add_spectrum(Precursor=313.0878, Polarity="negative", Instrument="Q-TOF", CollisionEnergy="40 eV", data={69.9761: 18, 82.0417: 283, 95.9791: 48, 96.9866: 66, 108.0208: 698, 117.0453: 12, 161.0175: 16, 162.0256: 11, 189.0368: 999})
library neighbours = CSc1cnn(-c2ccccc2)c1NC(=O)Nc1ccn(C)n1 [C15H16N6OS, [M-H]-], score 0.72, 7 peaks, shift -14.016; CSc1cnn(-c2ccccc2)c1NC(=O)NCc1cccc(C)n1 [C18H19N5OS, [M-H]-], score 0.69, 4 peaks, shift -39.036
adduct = [M-H]-
neutral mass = 314.0950
candidate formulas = C14H14N6OS (+0.3 ppm), C12H23ClO5S (-1.3 ppm), C12H19N4O2PS (-5.0 ppm), C16H20F2S2 (-7.6 ppm); 59 CHNOPSFCl formulas within 10 ppm
formula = C14H14N6OS
fragments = 108.0208 C4H2N3O-; 82.0417 C3H4N3-
groups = urea; thioether; benzene ring; pyrazole
smiles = CSc1cnn(-c2ccccc2)c1NC(=O)Nc1cc[nH]n1
